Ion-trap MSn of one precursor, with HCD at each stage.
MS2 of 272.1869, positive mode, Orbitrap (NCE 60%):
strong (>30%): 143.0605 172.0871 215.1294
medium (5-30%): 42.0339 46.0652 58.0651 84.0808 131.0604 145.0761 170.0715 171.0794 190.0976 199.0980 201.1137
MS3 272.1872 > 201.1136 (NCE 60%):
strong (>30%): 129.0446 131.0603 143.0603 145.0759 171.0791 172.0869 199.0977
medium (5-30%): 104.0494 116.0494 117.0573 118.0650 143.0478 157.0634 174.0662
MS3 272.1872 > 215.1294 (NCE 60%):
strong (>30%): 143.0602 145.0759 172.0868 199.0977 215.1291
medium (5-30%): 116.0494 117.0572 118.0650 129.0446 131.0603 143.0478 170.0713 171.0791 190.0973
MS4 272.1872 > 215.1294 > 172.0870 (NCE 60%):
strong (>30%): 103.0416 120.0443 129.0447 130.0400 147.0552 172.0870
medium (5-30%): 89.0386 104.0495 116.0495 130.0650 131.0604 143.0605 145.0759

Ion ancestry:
C15H22N5+ -(C4H9N)-> C11H13N4+
C15H22N5+ -(C3H7N)-> C12H15N4+ -(C2H5N)-> C10H10N3+
ADDUCT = [M+H]+
FORMULA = C15H21N5
SMILES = CN1CCN(c2nc(N(C)C)c3ccccc3n2)CC1
